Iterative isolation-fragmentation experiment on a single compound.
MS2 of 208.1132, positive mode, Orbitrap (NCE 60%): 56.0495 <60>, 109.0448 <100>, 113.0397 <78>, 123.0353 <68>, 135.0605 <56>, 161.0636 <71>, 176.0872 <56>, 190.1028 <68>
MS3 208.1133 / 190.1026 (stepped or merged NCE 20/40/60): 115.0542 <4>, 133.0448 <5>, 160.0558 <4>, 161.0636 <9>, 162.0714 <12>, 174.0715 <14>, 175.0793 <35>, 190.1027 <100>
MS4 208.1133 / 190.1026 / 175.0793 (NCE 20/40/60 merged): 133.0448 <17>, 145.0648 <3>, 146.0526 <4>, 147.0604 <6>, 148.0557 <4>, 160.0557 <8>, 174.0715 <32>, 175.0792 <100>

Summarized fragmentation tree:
C12H15FNO+, minus H2O gives C12H13FN+, minus CH3 gives C11H10FN+
Q: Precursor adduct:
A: [M+H]+
Q: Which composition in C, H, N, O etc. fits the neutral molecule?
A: C12H14FNO
Q: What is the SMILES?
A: c1(C=C(C)C(CC)=NO)ccc(F)cc1
